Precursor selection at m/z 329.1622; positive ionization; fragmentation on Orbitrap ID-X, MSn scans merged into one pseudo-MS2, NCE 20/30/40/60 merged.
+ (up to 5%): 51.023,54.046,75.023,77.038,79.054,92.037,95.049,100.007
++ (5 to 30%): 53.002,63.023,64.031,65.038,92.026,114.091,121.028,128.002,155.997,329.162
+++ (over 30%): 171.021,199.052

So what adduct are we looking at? [M+H]+
Write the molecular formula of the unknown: C16H25ClN2O3
Are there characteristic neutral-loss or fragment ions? 77.038 = phenyl
Double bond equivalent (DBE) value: 5
Proposed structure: CCOc1c(Cl)cc(CNCCN2CCOCC2)cc1OC
